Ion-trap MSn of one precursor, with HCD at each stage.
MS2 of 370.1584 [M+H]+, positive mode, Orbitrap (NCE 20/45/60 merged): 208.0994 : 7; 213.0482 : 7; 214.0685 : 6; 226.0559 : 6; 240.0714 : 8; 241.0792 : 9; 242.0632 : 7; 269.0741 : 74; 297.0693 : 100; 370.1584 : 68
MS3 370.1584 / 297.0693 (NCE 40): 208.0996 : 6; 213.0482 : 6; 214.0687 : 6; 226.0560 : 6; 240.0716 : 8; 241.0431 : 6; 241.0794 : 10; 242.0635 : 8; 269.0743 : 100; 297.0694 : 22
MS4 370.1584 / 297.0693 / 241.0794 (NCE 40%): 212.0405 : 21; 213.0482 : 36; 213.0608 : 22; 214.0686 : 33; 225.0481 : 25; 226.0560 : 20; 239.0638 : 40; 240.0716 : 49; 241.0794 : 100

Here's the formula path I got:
C20H24N3O2S+, minus C4H11N gives C16H13N2O2S+, minus C2O2 gives C14H13N2S+
Formula	C20H23N3O2S
Smiles	CCN(CC)C(=O)c1sc2nc(-c3ccco3)c3c(c2c1N)CCCC3
